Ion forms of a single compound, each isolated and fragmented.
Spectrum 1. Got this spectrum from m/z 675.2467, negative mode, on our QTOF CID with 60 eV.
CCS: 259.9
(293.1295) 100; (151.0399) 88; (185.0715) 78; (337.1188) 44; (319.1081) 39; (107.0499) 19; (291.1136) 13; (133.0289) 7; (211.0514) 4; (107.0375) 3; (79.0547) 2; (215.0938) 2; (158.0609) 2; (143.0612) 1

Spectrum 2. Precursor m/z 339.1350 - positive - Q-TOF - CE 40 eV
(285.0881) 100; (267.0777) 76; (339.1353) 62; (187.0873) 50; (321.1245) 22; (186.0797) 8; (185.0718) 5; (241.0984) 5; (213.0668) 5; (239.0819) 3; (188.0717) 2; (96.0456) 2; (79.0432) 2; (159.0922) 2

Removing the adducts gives 338.1270 from 675.2467 as [2M-H]-; 338.1277 from 339.1350 as [M+H]+.
1. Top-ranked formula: C19H18N2O4
2. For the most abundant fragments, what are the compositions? from the [2M-H]- precursor, 337.1188 C19H17N2O4-; 319.1081 C19H15N2O3-; 293.1295 C18H17N2O2-; 185.0715 C11H9N2O-; 151.0399 C8H7O3-
3. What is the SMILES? C(=O)(Nc1ccc(Oc2ccncc2)cc1)C1CC=CCC1C(=O)O
